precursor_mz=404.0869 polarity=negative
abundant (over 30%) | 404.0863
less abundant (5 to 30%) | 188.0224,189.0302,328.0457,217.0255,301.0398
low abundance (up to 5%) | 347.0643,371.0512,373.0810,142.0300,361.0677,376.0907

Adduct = [M-H]-
Neutral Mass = 405.0936
Formula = C19H14F3N3O4
Fragments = 373.0810 C19H12F3N2O3-, 371.0512 C18H8F3N3O3-, 217.0255 C10H5N2O4-, 189.0302 C9H5N2O3-, 188.0224 C9H4N2O3-
Rdbe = 13
Smiles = CN(Cc1cccc(C(F)(F)F)c1)C(=O)c1cc(=O)[nH]c2ccc([N+](=O)[O-])cc12
Instrument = Bruker timsTOF Pro 2
Collision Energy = 40 eV
Ccs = 191.1
